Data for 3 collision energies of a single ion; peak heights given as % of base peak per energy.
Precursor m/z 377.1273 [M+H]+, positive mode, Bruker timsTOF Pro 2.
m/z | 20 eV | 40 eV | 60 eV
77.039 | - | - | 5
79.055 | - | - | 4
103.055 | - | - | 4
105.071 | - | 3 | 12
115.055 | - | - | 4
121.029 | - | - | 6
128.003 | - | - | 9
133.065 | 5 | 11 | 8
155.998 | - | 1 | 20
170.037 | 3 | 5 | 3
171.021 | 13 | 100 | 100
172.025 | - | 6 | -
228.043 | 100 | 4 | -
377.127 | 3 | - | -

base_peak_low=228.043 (C10H11ClNO3+); base_peak_high=171.021 (C8H8ClO2+)
Fragments	228.043 C10H11ClNO3+; 171.021 C8H8ClO2+; 155.998 C7H5ClO2+; 133.065 C9H9O+; 105.071 C8H9+
Formula	C19H21ClN2O4
Smiles	COc1cc(CNC2c3ccccc3CC2O)cc(Cl)c1OCC(N)=O
